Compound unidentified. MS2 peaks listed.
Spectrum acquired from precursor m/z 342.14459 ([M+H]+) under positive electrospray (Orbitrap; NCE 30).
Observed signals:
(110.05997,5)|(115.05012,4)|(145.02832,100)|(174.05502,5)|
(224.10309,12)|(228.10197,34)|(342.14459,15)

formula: C18H19N3O4
smiles: CN1C(=O)CN(C2CCN(C(=O)c3cc4ccccc4o3)CC2)C1=O
